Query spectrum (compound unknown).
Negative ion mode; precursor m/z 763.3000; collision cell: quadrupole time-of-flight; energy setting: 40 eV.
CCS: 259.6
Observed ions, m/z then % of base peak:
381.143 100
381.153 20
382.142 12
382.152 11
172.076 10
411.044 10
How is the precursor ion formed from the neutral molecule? [2M-H]-
Computed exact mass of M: 382.1529
Give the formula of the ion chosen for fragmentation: C42H43N4O10-
Formula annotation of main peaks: 172.076 C11H10NO-
What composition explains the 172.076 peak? C11H10NO-
What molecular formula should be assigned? C21H22N2O5
Index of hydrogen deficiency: 12
Substructure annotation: amide; phenol; benzene ring; pyrrolidine
Compound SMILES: O=C(Nc1ccc2c(c1)OCCCO2)C1CCCN1C(=O)c1ccccc1O
